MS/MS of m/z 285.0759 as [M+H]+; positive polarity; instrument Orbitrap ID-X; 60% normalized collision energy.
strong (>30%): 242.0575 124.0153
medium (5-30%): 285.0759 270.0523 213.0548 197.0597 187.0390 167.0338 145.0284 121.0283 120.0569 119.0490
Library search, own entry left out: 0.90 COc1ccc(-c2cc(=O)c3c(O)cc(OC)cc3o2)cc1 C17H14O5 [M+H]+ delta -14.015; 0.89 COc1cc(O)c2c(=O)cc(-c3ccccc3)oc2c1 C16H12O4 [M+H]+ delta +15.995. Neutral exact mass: 284.0685. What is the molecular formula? C16H12O5. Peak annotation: 270.0523 C15H10O5+, 242.0575 C14H10O4+, 145.0284 C9H5O2+, 119.0490 C8H7O+. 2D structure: COc1cc(O)c2c(=O)cc(-c3ccc(O)cc3)oc2c1. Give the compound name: Genkwanin.
